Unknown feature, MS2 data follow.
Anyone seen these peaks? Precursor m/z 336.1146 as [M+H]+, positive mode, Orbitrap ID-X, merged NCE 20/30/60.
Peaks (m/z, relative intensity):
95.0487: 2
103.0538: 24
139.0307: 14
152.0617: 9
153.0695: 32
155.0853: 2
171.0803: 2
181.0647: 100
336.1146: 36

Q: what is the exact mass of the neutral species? 335.1077. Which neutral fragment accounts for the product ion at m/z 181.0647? C8H10ClN. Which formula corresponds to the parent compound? C21H18ClNO. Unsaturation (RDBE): 13. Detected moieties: amide, benzene ring, aryl chloride. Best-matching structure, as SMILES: O=C(NCCc1cccc(Cl)c1)c1ccc(-c2ccccc2)cc1.
